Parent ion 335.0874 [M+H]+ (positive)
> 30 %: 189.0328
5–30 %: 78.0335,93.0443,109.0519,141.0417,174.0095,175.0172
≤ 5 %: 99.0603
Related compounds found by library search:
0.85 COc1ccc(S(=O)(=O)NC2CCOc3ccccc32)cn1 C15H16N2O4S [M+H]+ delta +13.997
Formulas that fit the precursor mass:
C13H16F2N2O4S (+0.7 ppm), C11H18F4N2OS2 (+1.4 ppm), C9H15FN8OS2 (+2.1 ppm), C11H18F3O6P (+2.4 ppm), C14H9F3N6O (+3.4 ppm); 49 CHNOPSFCl formulas within 5 ppm
What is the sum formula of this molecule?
C13H16F2N2O4S
List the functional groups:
amide, methoxy, sulfonamide, pyridine
Any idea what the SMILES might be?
COc1ccc(S(=O)(=O)NC(=O)C2CCC(F)(F)CC2)cn1
Instrument:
Orbitrap ID-X
Which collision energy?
60% (normalized)
